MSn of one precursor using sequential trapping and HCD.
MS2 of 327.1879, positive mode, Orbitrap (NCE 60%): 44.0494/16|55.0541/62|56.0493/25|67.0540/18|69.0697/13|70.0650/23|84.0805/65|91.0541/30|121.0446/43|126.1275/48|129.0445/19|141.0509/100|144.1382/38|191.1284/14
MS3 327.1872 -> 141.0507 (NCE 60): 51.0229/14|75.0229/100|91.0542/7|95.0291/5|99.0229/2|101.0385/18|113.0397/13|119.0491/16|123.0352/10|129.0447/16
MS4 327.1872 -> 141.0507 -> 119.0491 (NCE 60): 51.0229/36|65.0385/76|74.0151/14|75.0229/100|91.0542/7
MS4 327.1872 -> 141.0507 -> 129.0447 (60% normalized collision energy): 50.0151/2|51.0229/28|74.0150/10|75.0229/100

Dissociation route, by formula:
C17H25F2N2O2+ -(C9H18N2O2)-> C8H7F2+
Adduct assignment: [M+H]+. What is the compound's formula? C17H24F2N2O2. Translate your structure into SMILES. CCC1(CO)CCN(C(=O)NC(C)c2ccc(F)cc2F)CC1. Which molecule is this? N-[(1R)-1-(2,4-difluorophenyl)ethyl]-4-ethyl-4-(hydroxymethyl)piperidine-1-carboxamide.
